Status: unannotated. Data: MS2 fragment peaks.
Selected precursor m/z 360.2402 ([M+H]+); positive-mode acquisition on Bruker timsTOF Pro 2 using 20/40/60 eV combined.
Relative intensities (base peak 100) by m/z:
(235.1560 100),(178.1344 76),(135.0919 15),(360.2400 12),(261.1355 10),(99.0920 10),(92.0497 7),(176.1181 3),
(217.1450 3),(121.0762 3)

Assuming [M+H]+, what neutral mass results? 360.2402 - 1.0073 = 359.2329 Da.
Taking C19H29N5O2 from the 19 candidates at 10 ppm (+2.2 ppm error, RDBE 8).
Candidate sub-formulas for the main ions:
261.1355 C13H17N4O2+, loss of C6H13N
235.1560 C12H19N4O+, loss of C7H11NO
178.1344 C10H16N3+, loss of C9H14N2O2
135.0919 C8H11N2+, loss of C11H19N3O2
99.0920 C5H11N2+, loss of C14H19N3O2
Fragmentation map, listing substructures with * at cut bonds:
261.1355 *C(=O)NCC(=O)N1CCN(Cc2ccccn2)CC1
235.1560 *NCC(=O)N1CCN(Cc2ccccn2)CC1
178.1344 *N1CCN(Cc2ccccn2)CC1
99.0920 *CN1CCN(*)CC1
Compound: O=C(NCC(=O)N1CCN(Cc2ccccn2)CC1)NC1CCCCC1; Formula: C19H29N5O2
